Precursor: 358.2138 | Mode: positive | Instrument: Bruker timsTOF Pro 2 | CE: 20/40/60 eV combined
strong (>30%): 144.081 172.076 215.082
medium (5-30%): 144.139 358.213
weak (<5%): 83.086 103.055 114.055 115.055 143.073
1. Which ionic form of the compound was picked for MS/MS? [M+H]+
2. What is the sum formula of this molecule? C20H27N3O3
3. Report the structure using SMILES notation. C(=O)(NCc1cc2ccccc2n(C)c1=O)N1CCOCC1CC(C)C
